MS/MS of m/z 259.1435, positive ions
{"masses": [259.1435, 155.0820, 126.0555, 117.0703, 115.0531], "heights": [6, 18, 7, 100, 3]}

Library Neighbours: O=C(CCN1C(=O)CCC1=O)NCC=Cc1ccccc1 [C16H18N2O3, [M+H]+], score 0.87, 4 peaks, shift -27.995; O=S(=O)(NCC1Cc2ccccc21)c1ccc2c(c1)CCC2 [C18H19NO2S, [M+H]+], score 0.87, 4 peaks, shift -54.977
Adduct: [M+H]+
Formula: C15H18N2O2
Smiles: CN1CC(C(=O)NCC=Cc2ccccc2)CC1=O
Instrument: Bruker timsTOF Pro 2
Collision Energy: 20 eV
Ccs: 162.7
